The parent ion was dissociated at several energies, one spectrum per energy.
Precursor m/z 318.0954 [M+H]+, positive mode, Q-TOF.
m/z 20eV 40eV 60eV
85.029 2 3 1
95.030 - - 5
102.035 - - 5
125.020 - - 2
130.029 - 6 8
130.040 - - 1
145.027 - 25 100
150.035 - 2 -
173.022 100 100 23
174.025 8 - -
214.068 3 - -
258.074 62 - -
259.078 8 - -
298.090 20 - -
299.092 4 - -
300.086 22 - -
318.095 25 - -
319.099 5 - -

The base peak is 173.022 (C8H4F3O+) when the collision energy is low and 145.027 (C7H4F3+) when it is high.
Write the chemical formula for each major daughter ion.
300.086 C14H13F3NO3+; 298.090 C14H14F2NO4+; 258.074 C12H11F3NO2+; 173.022 C8H4F3O+; 145.027 C7H4F3+
So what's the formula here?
C14H14F3NO4
Tentative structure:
O=C(O)CC1CN(C(=O)c2ccccc2C(F)(F)F)CCO1
